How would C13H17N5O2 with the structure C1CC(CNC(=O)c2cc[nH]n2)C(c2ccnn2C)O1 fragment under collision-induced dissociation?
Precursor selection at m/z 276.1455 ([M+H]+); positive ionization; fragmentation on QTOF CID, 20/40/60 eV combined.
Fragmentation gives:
153.103 / 1.000 C8H13N2O+; 95.024 / 0.791 C4H3N2O+; 165.103 / 0.560 C9H13N2O+; 124.051 / 0.134 C5H6N3O+; 123.092 / 0.096 C7H11N2+; 135.092 / 0.085 C8H11N2+; 122.084 / 0.083 C7H10N2+; 121.076 / 0.077 C7H9N2+; 94.066 / 0.061; 83.050 / 0.061 C5H7O+; 119.062 / 0.060 C7H7N2+; 95.062 / 0.057 C5H7N2+; 106.065 / 0.053 C7H8N+; 134.084 / 0.044 C8H10N2+; 107.063 / 0.042 C6H7N2+; 276.146 / 0.041 C13H18N5O2+
CCS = 161.8
